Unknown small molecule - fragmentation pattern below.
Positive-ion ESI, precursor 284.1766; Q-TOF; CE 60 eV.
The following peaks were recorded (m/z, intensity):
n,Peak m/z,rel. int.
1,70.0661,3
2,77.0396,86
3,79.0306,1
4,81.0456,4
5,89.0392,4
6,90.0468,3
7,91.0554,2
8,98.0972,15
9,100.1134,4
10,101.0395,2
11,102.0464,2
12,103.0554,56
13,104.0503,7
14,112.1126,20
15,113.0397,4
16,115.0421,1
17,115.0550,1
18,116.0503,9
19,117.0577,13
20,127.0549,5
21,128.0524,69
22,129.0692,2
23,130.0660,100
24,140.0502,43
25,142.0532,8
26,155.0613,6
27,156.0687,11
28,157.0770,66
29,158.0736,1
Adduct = [M+H]+
Neutral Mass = 283.1685
Precursor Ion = C17H22N3O+
Fragments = 157.0770 C10H9N2+, 140.0502 C10H6N+, 112.1126 C7H14N+, 98.0972 C6H12N+, 77.0396 C6H5+
Diagnostic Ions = 77.0396 = phenyl
Formula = C17H21N3O
Rdbe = 9
Groups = amide, benzene ring, piperidine, pyrazole
Smiles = CC1CCN(C(=O)Cn2ccc(-c3ccccc3)n2)CC1
Name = 1-(4-methylpiperidin-1-yl)-2-(3-phenyl-1H-pyrazol-1-yl)ethan-1-one
